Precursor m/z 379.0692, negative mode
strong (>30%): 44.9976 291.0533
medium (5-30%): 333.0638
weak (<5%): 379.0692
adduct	[M+HCOO]-
formula	C16H15ClN2O4
fragments	333.0638 C16H14ClN2O4-; 291.0533 C14H12ClN2O3-
neutral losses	CH2O2 (formic acid from the adduct) to 333.0638
groups	amide, lactam, benzene ring, furan, aryl chloride
smiles	N(CCN1Cc2cc(Cl)ccc2OCC1=O)C(=O)c1ccoc1
instrument	Orbitrap ID-X
collision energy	NCE 15%
